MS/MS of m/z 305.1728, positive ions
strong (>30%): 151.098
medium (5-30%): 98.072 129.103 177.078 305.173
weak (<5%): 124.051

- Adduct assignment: [M+H]+
- Top-ranked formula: C14H20N6O2
- Calculate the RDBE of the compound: 8
- What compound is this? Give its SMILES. Cc1cc(NC(=O)NCC2CC(=O)N(C)C2)nn1CCC#N
- Which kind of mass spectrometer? Bruker timsTOF Pro 2
- CE: 20 eV
- CCS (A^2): 164.7
